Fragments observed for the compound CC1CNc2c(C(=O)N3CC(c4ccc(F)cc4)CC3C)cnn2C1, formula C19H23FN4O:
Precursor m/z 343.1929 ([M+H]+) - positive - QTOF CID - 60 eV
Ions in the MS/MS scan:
180.119	8
178.103	4
164.083	10
163.092	7
148.068	3
146.053	3
146.041	12
138.103	9
138.072	8
135.061	11
124.052	14
123.061	5
122.036	100
121.046	3
118.066	3
115.055	3
109.046	20
95.025	28
94.041	5
68.014	3
CCS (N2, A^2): 189.7
